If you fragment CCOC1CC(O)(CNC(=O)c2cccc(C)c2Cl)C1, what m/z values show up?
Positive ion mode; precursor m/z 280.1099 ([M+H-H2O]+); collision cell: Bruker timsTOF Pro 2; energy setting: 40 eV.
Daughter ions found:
- big peaks: 125.0156 [C7H6Cl+] 153.0094 [C8H6ClO+]
- mid-size peaks: 82.0662 [C5H8N+]
Collision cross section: 159.8
